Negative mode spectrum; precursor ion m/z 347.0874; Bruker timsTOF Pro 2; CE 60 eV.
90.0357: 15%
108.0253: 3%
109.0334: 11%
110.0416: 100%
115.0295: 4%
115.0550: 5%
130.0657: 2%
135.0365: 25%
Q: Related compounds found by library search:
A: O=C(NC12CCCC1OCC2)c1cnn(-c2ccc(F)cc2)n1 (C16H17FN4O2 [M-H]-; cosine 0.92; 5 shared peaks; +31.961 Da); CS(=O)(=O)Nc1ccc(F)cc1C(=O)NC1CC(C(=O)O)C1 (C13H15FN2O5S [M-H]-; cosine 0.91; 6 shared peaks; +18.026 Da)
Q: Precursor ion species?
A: [M-H]-
Q: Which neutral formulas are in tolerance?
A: C17H17FN2O3S (+0.8 ppm), C25H13FO (-1.1 ppm), C12H20N4O4S2 (+6.0 ppm); 108 CHNOPSFCl formulas within 10 ppm
Q: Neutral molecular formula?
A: C17H17FN2O3S
Q: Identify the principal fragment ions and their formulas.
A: 135.0365 C7H4FN2-; 115.0550 C9H7-; 110.0416 C6H5FN-
Q: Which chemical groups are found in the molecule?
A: amide, aniline nitrogen, sulfonamide, benzene ring, aryl fluoride
Q: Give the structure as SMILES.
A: CS(=O)(=O)Nc1ccc(F)cc1C(=O)NC1CCc2ccccc21
